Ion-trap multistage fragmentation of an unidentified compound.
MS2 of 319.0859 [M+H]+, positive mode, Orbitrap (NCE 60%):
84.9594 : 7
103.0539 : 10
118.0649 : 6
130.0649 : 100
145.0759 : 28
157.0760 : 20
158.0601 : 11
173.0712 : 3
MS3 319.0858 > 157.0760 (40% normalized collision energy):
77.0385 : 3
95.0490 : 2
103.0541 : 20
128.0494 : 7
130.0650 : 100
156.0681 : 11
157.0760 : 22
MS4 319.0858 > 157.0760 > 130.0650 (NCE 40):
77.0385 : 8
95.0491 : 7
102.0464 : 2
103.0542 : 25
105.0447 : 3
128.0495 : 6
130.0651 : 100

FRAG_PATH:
C14H15N4O3S+ -(C4H6N2O3S)-> C10H9N2+ -(CHN)-> C9H8N+
Molecular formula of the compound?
C14H14N4O3S
What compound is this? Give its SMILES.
Cn1cc(S(=O)(=O)NCc2cccnc2-c2ccco2)cn1
